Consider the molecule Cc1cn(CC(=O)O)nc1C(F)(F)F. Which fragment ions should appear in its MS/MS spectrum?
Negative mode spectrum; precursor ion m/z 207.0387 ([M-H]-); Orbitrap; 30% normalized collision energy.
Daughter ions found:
M/Z = 68.9953 93.0455 103.0299 111.0362 121.0406 123.0362 143.0424 147.0175 149.0330 163.0488
I(rel) = 100.0 5.5 74.7 3.5 2.6 75.4 27.1 4.0 2.1 17.6
ann = [CF3-] [C5H5N2-] [C6H3N2-] [C5H4FN2-] [C6H5N2O-] [C6H4FN2-] [C6H5F2N2-] [C5H2F3N2-] [C5H4F3N2-] [C6H6F3N2-]
